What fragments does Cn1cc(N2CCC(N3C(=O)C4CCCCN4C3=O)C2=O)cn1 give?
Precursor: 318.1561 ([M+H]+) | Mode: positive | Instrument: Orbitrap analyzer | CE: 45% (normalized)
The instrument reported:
dominant (over 30%): 84.0806 [C5H10N+] 110.0712 [C5H8N3+] 164.0819 [C8H10N3O+]. intermediate (5 to 30%): 112.0756 [C6H10NO+] 128.0705 [C6H10NO2+] 136.0869 [C7H10N3+] 207.0878 [C9H11N4O2+] 318.1565 [C15H20N5O3+]. minor (up to 5%): 42.0338 [C2H4N+] 83.0602 [C4H7N2+] 95.0603 [C5H7N2+] 96.0442 [C5H6NO+] 122.0712 [C6H8N3+] 136.0506 [C6H6N3O+] 137.0709 [C7H9N2O+] 165.1023 [C9H13N2O+].
